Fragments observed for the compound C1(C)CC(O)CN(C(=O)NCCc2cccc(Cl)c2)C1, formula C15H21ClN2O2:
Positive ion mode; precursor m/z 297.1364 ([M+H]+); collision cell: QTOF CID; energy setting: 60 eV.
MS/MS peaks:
strong (>30%): 77.039 [C6H5+] 79.054 [C6H7+] 81.070 [C6H9+] 98.097 [C6H12N+] 103.054 [C8H7+]
medium (5-30%): 69.070 [C5H9+] 70.065 [C4H8N+] 139.032 [C8H8Cl+]
CCS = 163.3
